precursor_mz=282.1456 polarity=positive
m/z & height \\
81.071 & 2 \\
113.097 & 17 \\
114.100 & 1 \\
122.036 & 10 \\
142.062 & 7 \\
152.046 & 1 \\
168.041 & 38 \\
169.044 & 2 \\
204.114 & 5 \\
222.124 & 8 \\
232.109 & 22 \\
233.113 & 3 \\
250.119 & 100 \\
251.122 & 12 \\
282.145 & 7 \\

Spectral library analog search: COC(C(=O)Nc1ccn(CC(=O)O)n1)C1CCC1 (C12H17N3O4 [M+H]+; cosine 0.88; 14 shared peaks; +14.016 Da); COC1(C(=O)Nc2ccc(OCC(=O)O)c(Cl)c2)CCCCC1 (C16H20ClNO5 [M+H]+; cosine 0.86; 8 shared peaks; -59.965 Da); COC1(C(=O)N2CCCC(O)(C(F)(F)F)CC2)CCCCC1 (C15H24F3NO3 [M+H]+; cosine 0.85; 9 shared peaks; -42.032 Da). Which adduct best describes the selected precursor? [M+H]+. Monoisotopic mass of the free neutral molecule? 281.1376. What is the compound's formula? C13H19N3O4. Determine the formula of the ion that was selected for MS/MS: C13H20N3O4+. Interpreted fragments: 250.119 C12H16N3O3+; 232.109 C12H14N3O2+; 168.041 C6H6N3O3+; 122.036 C5H4N3O+; 113.097 C7H13O+. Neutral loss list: CH4O (methanol) to 250.119. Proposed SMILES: COC1(C(=O)Nc2ccn(CC(=O)O)n2)CCCCC1. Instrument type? Bruker timsTOF Pro 2. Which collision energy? 20 eV. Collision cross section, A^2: 169.2.
